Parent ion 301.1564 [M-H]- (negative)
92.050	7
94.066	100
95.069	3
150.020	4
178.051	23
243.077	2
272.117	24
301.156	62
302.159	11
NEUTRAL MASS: 302.1630
CANDIDATE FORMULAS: C9H24ClFN6O2 (+1.1 ppm), C17H22N2O3 (+2.1 ppm), C13H26F3O2P (+4.7 ppm), C11H23N6O2P (+5.5 ppm), C12H22F4N2O2 (+6.4 ppm); 21 CHNOPSFCl formulas within 10 ppm
FORMULA: C17H22N2O3
FRAGMENTS: 272.117 C15H16N2O3-, 178.051 C9H8NO3-, 94.066 C6H8N-
SMILES: CCOc1ccc(NC(=O)C2(C#N)CCCC2)cc1OCC
NAME: 1-cyano-N-(3,4-diethoxyphenyl)cyclopentane-1-carboxamide
INSTRUMENT: Bruker timsTOF Pro 2
COLLISION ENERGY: 20 eV
CCS: 182.0
